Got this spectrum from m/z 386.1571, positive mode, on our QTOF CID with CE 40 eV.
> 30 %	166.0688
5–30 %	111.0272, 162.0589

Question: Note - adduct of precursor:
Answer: [M+H]+
Question: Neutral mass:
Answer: 385.1494
Question: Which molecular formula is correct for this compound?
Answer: C17H27N3O3S2
Question: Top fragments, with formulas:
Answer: 166.0688 C9H12NS+; 162.0589 C6H12NO2S+; 111.0272 C6H7S+
Question: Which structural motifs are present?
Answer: amide; sulfone; tertiary amine; thiazole
Question: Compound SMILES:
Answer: CCc1nc2c(s1)C(N(C)C(=O)CN(C)C1CCS(=O)(=O)C1)CCC2
